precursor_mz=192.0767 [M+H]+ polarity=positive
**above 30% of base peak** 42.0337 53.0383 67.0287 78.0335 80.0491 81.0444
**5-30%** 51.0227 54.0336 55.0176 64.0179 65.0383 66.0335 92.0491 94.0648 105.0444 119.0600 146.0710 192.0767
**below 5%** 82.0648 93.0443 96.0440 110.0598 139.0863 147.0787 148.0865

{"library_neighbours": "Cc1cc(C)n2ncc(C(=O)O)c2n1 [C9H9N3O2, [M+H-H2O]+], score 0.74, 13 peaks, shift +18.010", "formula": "C9H9N3O2", "smiles": "Cc1cc(C)n2nc(C(=O)O)cc2n1", "instrument": "Orbitrap ID-X", "collision_energy": "60% (normalized)"}
